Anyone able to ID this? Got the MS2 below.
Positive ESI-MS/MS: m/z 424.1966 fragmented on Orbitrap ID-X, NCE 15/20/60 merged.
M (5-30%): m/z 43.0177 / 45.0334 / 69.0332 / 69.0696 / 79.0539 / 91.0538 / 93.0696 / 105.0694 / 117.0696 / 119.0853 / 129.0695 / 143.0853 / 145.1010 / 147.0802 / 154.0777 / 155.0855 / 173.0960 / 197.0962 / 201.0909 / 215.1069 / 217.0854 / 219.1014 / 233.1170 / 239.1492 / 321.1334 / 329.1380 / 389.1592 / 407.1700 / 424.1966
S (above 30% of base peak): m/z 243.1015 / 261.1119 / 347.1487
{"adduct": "[M+NH4]+", "formula": "C21H26O8", "smiles": "C=C(C)C(=O)OC1C2C(=C)C(=O)OC2CC(C)C=CC(=O)C(C)(O)C1OC(C)=O", "reported_from": "Calea urticifolia, Calea ternifolia"}
